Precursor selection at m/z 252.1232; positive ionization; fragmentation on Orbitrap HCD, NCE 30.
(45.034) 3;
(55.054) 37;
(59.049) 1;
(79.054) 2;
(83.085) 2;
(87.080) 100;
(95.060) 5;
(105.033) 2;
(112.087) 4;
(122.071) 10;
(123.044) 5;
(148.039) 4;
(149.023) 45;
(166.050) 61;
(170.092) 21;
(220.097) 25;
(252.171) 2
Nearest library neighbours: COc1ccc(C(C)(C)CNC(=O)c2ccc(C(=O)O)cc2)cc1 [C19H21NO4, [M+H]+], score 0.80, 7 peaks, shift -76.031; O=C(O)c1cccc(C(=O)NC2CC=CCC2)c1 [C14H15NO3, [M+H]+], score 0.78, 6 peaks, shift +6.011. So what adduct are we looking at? [M+H]+. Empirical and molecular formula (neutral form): C13H17NO4. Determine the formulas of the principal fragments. 166.050 C8H8NO3+, 149.023 C8H5O3+, 87.080 C5H11O+. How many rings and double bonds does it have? 6.
